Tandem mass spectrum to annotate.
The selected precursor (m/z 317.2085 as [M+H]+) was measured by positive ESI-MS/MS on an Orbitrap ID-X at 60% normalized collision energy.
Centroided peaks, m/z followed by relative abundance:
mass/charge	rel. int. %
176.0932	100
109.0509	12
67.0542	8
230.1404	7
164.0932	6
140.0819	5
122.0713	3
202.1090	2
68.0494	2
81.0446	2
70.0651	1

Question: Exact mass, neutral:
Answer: 316.2012
Question: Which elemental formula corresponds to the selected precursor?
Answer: C16H25N6O+
Question: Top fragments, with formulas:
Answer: 230.1404 C12H16N5+, 176.0932 C8H10N5+, 67.0542 C5H7+
Question: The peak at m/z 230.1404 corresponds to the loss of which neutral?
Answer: C4H9NO
Question: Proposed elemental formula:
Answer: C16H24N6O
Question: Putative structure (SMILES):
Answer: C1CN(c2c(C)c(C)nc3ncnn23)CCC1N1CCC(O)C1
